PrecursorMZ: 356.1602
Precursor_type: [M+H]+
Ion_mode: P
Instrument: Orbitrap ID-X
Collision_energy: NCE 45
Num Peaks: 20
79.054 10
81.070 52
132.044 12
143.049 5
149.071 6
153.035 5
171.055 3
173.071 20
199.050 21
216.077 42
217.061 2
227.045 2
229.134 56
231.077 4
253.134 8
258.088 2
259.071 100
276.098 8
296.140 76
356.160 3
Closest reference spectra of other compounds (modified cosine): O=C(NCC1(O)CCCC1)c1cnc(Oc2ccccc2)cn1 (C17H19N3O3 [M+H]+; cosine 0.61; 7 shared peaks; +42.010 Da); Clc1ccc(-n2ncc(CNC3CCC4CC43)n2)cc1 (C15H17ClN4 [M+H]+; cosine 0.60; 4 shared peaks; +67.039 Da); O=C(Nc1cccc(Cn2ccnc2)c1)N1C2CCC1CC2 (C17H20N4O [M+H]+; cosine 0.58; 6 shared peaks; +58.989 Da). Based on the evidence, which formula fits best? C19H21N3O4. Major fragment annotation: 296.140 C17H18N3O2+; 259.071 C13H11N2O4+; 216.077 C11H10N3O2+; 199.050 C11H7N2O2+; 81.070 C6H9+. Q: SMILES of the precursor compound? COC(=O)Cc1cc(=O)n(-c2ccc(C(=O)N3C4CCC3CC4)cc2)[nH]1.
